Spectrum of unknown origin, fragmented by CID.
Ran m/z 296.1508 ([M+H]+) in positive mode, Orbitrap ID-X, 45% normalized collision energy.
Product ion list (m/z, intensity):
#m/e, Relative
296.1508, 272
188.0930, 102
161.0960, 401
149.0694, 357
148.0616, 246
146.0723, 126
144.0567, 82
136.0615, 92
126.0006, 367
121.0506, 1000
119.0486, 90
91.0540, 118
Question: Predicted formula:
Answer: C16H17N5O
Question: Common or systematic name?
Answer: 2-(4-methoxyphenyl)-1-{[1,2,4]triazolo[4,3-b]pyridazin-6-yl}pyrrolidine
Question: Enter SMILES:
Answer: COc1ccc(C2CCCN2c2ccc3nncn3n2)cc1
